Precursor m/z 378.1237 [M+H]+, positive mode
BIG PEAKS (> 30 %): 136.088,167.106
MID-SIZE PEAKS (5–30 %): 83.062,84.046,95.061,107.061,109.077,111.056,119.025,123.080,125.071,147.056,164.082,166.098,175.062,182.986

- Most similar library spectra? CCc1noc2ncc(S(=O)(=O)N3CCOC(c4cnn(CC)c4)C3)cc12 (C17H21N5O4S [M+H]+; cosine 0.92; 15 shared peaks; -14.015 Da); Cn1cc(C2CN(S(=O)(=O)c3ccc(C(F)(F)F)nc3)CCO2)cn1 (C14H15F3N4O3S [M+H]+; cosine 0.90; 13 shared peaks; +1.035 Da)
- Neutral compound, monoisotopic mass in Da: 377.1158
- Which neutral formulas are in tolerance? C17H20F4NO2P (-0.9 ppm), C16H19N5O4S (+1.7 ppm), C15H23NO8S (+5.3 ppm), C18H17F2N3O4 (-6.1 ppm); 118 CHNOPSFCl formulas within 10 ppm
- Elemental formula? C16H19N5O4S
- Structure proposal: Cn1cc(C2CN(S(=O)(=O)c3cnc4onc(CC)c4c3)CCO2)cn1
- MS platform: Bruker timsTOF Pro 2
- Which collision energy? 40 eV
- Collision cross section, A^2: 194.6
